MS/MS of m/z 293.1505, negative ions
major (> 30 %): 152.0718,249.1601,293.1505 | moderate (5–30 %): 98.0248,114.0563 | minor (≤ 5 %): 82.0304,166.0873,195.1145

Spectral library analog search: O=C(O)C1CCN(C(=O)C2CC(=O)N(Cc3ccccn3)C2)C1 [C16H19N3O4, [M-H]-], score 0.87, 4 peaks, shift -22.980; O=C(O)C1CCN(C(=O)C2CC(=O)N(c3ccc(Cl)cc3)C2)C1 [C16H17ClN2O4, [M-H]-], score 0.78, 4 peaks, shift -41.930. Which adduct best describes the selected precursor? [M-H]-. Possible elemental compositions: C15H22N2O4 (-0.6 ppm), C12H23FN2O5 (-4.5 ppm), C8H19F5N6 (-4.6 ppm), C14H25F2O2P (+6.0 ppm), C18H21F3 (-6.0 ppm); 22 CHNOPSFCl formulas within 10 ppm. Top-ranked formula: C15H22N2O4. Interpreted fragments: 249.1601 C14H21N2O2-, 152.0718 C8H10NO2-, 114.0563 C5H8NO2-, 98.0248 C4H4NO2-. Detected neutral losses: CO2 (carbon dioxide) to 249.1601. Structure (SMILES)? O=C(O)C1CCN(C(=O)C2CC(=O)N(C3CCCC3)C2)C1. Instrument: Bruker timsTOF Pro 2. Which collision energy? 20/40/60 eV combined. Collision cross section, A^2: 181.4.
